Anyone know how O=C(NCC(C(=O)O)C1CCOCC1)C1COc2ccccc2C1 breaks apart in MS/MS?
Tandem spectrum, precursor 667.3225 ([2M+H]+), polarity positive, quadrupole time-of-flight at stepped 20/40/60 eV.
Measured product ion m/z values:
>30%: 316.155 [C18H22NO4+],334.165 [C18H24NO5+]
5-30%: 95.050 [C6H7O+],139.076 [C8H11O2+],190.088 [C11H12NO2+]
<5%: 109.066 [C7H9O+],133.065 [C9H9O+],144.102 [C7H14NO2+],157.086 [C8H13O3+],178.097,288.158
